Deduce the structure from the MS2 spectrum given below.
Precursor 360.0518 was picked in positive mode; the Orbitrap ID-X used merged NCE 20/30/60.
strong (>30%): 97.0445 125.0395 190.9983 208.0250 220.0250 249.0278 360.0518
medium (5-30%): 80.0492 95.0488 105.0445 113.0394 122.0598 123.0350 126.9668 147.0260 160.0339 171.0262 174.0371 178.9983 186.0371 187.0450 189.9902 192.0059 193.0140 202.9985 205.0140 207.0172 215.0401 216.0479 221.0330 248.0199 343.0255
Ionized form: [M+H-H2O]+. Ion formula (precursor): C18H15FNO2S2+. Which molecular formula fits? C18H16FNO3S2. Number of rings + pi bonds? 11. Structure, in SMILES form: c1(-c2ccc(C(O)CNC(=O)COc3ccccc3F)s2)cccs1.
